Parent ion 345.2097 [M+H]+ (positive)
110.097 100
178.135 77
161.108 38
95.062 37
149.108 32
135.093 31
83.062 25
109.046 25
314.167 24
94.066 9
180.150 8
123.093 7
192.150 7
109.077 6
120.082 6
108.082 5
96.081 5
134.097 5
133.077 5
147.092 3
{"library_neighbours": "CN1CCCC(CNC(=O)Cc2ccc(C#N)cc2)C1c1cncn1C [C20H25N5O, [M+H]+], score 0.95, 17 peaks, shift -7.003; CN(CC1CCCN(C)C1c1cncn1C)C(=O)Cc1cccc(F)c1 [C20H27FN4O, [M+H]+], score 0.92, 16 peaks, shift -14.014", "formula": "C19H25FN4O", "fragments": "314.167 C18H21FN3O+, 192.150 C11H18N3+, 110.097 C7H12N+, 109.046 C7H6F+, 83.062 C4H7N2+", "smiles": "CN1CCCC(CNC(=O)Cc2ccc(F)cc2)C1c1cncn1C", "name": "2-(4-fluorophenyl)-N-{[(2R,3S)-1-methyl-2-(1-methyl-1H-imidazol-5-yl)piperidin-3-yl]methyl}acetamide", "instrument": "Bruker timsTOF Pro 2", "collision_energy": "40 eV", "ccs": "184.3"}
